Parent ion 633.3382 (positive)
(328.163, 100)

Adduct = [2M+Na]+
Formula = C16H23N3O3
Fragments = 328.163 C16H23N3NaO3+
Instrument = Bruker timsTOF Pro 2
Collision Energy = 20 eV
Ccs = 242.7
